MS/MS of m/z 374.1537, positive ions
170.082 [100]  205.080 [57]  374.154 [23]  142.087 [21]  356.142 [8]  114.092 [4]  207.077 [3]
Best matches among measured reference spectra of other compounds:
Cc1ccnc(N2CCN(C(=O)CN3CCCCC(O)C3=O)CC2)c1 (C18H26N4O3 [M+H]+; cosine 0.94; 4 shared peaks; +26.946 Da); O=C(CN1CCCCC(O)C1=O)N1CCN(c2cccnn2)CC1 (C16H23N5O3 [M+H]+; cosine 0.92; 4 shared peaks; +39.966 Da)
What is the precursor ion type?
[M+H]+
State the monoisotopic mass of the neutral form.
373.1460
Molecular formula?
C19H23N3O3S
Best-matching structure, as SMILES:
Cc1nc(NC(=O)CN2CCCCC(O)C2=O)sc1Cc1ccccc1
Which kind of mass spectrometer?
Bruker timsTOF Pro 2
Energy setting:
20 eV
Collision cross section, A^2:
193.6
